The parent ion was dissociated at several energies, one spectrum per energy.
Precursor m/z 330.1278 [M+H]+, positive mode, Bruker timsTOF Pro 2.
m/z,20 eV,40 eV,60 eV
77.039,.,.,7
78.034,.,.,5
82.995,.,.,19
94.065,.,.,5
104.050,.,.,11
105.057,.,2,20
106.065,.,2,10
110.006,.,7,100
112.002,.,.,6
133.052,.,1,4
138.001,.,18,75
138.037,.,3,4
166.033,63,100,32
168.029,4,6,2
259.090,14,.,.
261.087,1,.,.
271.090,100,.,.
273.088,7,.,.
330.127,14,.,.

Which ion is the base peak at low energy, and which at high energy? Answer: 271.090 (C15H15N2OS+) and 110.006 (C5H4NS+), respectively.
fragments	271.090 C15H15N2OS+, 259.090 C14H15N2OS+, 166.033 C8H8NOS+, 138.001 C6H4NOS+, 110.006 C5H4NS+, 105.057 C7H7N+, 104.050 C7H6N+
formula	C17H19N3O2S
smiles	CCSc1ccc(C(=O)Nc2ccc(CNC(C)=O)cc2)cn1
